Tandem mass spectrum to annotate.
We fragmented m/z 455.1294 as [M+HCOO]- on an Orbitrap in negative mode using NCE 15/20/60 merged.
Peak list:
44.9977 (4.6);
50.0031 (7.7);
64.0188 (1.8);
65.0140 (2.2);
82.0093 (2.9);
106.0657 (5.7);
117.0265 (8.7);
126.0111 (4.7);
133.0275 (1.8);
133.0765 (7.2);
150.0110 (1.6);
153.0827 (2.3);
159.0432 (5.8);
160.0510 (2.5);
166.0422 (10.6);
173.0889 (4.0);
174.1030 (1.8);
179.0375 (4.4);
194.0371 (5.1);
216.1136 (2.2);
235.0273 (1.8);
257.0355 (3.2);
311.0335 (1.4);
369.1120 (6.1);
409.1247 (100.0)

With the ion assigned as [M+HCOO]-, the free molecule has mass 455.1294 - 44.9982 = 410.1312.
Considering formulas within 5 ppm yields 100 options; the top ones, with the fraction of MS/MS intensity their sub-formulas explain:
C14H22Cl2F2N8 -0.1 ppm, 50%
C21H20FN4O2P +1.0 ppm, 45%
C12H18ClF3N10O +1.5 ppm, 48%
C19H21ClF2N4O2 -2.2 ppm, 49%
Tied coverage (C19H21ClF2N4O2 / C14H22Cl2F2N8). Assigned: C19H21ClF2N4O2 | -2.2 ppm | RDBE 10
Product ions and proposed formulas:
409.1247 C19H20ClF2N4O2-, loss of formic acid from the adduct (CH2O2)
166.0422 C7H5FN3O-, loss of C13H17ClFNO3
133.0765 C8H9N2-, loss of C12H13ClF2N2O4
117.0265 C4H3F2N2-, loss of C16H19ClN2O4
50.0031 C3N-, loss of C17H22ClF2N3O4
Possible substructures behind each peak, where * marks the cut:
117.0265 *c1cnn(*)c1C(F)F
The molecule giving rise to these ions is CC(C)Cn1ncc(C(=O)NC2CCN(c3ccc(Cl)cc3)C2=O)c1C(F)F (C19H21ClF2N4O2).
